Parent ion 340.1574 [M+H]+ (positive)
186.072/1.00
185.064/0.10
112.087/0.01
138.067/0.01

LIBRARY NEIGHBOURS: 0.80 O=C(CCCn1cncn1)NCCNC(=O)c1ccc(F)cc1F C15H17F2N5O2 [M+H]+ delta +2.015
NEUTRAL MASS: 339.1495
FORMULA: C18H18FN5O
SMILES: c1(F)cccc(C(NC(=O)Nc2cn(C)nc2C)c2ccccn2)c1
NAME: 3-(1,3-dimethyl-1H-pyrazol-4-yl)-1-[(3-fluorophenyl)(pyridin-2-yl)methyl]urea
INSTRUMENT: Bruker timsTOF Pro 2
COLLISION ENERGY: 40 eV
CCS: 179.4
